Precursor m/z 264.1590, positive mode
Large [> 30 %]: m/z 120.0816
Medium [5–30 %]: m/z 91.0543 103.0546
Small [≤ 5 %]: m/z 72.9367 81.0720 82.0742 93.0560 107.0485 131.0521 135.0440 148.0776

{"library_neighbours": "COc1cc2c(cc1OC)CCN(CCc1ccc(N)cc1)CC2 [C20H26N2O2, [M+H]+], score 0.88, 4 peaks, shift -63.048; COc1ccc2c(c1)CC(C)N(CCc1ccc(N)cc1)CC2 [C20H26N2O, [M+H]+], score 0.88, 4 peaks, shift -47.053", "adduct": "[M+H]+", "candidate_formulas": "C13H23F2NS (-0.8 ppm), C15H21NO3 (-1.6 ppm), C10H22ClN5O (+1.7 ppm), C9H22N5O2P (+2.3 ppm), C12H22FNO4 (-5.9 ppm); 9 CHNOPSFCl formulas within 10 ppm", "formula": "C15H21NO3", "diagnostic_ions": "120.0816 = phenylalanine immonium; 91.0543 = benzyl/tropylium", "smiles": "CC(C)CCC(=O)NC(Cc1ccccc1)C(=O)O", "name": "2-(4-methylpentanamido)-3-phenylpropanoic acid", "instrument": "Bruker timsTOF Pro 2", "collision_energy": "40 eV", "ccs": "160.9"}
